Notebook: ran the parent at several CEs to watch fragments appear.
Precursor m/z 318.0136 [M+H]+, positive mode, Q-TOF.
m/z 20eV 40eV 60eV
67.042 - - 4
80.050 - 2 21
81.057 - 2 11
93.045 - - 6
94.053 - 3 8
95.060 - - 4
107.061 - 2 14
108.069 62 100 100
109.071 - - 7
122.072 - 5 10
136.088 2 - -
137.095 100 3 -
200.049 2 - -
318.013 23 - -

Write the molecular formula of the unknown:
C11H12ClN3O2S2
Any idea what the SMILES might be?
CN(C)c1ncccc1NS(=O)(=O)c1ccc(Cl)s1
